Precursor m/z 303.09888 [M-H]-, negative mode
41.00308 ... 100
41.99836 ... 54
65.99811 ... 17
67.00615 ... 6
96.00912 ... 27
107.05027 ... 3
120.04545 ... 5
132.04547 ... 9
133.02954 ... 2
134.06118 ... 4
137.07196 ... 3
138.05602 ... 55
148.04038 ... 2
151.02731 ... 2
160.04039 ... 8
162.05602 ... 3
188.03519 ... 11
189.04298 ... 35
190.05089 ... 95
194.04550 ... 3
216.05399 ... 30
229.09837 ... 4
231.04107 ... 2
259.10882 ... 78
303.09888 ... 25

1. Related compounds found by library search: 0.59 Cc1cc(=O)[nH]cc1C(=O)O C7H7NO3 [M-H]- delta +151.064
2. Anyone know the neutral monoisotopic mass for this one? 304.1059
3. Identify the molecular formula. C15H16N2O5
4. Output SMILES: c12ccoc1CCN(C(=O)c1cc(C(C)C)no1)C2C(=O)O
5. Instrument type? Orbitrap ID-X, MSn scans merged into one pseudo-MS2
6. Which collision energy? merged NCE 15/20/40/60
